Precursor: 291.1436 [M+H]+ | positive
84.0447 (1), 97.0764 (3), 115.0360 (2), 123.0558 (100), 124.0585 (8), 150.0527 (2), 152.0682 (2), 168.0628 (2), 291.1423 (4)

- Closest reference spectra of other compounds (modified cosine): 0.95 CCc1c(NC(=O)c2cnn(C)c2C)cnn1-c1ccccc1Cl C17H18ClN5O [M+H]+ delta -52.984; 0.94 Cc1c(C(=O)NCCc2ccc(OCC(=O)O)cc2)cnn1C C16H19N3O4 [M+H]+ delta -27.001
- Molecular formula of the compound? C12H17F3N4O
- Precursor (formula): C12H18F3N4O+
- Degrees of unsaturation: 5
- Identify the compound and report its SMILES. FC(F)(F)C1CCC(N)CN1C(=O)c1cc(C)nn1C
- MS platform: Bruker timsTOF Pro 2
- Energy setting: 40 eV
- CCS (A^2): 162.9
